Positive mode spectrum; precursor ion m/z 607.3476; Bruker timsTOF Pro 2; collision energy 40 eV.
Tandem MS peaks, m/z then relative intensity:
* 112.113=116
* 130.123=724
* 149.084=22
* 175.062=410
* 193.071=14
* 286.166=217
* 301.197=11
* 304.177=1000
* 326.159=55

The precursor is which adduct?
[2M+H]+
Formula:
C15H21N5O2
Annotate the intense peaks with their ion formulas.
304.177 C15H22N5O2+; 175.062 C8H7N4O+; 130.123 C7H16NO+
Propose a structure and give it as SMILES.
CC(C)(O)C1CCCN1C(=O)NCc1nnc2ccccn12
